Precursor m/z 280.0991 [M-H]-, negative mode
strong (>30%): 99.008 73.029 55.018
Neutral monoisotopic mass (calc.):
281.1063
Molecular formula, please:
C14H16FNO4
Total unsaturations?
7
Q: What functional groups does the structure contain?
carboxylic acid; amide; benzene ring; morpholine; aryl fluoride
Structure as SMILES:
O=C(O)CCC(=O)N1CCOC(c2ccc(F)cc2)C1
Which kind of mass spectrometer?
Orbitrap ID-X
Collision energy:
NCE 45%
